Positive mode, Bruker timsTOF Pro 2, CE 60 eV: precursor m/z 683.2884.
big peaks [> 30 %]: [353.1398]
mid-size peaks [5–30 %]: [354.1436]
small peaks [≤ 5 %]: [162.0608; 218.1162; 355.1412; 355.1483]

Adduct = [2M+Na]+
Formula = C17H19FN4O2
Rdbe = 10
